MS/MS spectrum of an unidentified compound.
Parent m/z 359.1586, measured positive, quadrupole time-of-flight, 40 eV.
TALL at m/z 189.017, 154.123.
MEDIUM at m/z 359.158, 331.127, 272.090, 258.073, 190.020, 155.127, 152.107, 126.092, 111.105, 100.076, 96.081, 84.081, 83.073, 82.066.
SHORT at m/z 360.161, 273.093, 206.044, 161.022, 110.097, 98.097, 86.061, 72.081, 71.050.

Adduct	[M+H]+
Formula	C17H21F3N2O3
Smiles	O=C(NC1CCN(C2CCOC2)CC1)c1ccc(OC(F)(F)F)cc1
